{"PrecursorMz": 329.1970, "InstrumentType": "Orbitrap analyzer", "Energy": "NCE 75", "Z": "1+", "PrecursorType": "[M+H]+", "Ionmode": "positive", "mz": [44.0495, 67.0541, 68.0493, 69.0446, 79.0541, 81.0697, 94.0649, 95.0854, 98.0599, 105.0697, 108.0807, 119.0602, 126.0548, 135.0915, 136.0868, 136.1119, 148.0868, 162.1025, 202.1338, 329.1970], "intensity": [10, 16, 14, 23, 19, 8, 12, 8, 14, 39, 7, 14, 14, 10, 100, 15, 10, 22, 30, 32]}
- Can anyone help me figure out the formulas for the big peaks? 202.1338 C12H16N3+, 136.0868 C7H10N3+, 105.0697 C8H9+
- Anyone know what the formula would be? C18H24N4O2
- Translate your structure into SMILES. C1C2CCC(CC13CN(C)C(=O)CO3)N2c1ccnc(C2CC2)n1
